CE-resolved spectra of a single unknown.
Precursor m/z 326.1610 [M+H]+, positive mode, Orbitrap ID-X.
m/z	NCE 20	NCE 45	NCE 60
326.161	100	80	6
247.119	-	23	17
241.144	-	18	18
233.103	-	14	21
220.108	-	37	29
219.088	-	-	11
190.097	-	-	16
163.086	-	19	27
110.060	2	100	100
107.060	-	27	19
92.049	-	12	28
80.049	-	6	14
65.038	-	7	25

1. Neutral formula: C17H19N5O2
2. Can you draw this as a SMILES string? CCc1cnc2c(c1NCc1ccccn1)c(=O)n(C)c(=O)n2C
